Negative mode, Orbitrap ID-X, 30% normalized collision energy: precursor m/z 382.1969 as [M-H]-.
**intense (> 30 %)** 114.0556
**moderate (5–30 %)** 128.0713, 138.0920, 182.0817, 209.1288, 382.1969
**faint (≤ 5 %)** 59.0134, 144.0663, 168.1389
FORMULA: C18H29N3O6
SMILES: CCCNC(=O)C1OC1C(=O)NC(C(=O)N1CCCC1C(=O)O)C(C)CC
